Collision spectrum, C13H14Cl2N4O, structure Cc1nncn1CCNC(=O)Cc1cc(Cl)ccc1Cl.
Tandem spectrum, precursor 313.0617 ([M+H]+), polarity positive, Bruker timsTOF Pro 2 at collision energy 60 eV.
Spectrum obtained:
(89.0382,38) (98.9996,29) (122.9998,160) (124.0074,67) (132.9610,22) (158.9769,1000)
Ion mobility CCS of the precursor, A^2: 164.0
